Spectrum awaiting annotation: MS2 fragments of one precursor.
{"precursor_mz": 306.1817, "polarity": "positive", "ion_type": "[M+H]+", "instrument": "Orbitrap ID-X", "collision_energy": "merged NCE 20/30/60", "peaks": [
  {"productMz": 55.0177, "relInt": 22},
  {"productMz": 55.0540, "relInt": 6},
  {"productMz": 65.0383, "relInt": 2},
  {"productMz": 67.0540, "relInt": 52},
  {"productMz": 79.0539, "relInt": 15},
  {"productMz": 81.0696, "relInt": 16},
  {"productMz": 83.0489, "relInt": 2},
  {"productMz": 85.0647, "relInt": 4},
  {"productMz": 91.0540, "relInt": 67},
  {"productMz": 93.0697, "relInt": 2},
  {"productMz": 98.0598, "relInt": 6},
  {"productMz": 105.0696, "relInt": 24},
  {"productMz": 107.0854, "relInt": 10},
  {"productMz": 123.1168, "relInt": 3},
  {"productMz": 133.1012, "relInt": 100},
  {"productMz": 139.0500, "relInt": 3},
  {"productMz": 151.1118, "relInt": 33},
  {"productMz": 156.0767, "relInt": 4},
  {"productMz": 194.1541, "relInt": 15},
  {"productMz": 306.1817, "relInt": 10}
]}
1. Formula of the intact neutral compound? C16H23N3O3
2. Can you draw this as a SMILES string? O=C(NCCn1ccc(=O)[nH]c1=O)C1CC1C1CCCCC1
